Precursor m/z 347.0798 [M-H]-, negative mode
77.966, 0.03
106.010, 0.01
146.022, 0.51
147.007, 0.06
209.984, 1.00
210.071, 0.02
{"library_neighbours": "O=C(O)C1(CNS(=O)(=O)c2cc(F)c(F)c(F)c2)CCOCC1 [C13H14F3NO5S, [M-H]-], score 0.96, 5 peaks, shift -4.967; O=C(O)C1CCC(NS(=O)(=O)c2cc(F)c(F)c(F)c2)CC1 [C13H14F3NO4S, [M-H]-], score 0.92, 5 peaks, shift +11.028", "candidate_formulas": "C13H15F3N4O2S (+0.8 ppm), C10H23Cl2N4O3P (-4.0 ppm), C11H17FN6O2S2 (+9.3 ppm); 108 CHNOPSFCl formulas within 10 ppm", "formula": "C13H15F3N4O2S", "groups": "sulfonamide; benzene ring; aryl fluoride", "name": "3,4,5-trifluoro-N-[2-methyl-1-(5-methyl-4H-1,2,4-triazol-3-yl)propyl]benzene-1-sulfonamide", "smiles": "Cc1nnc(C(NS(=O)(=O)c2cc(F)c(F)c(F)c2)C(C)C)[nH]1", "instrument": "Bruker timsTOF Pro 2", "collision_energy": "40 eV", "ccs": "170.8"}
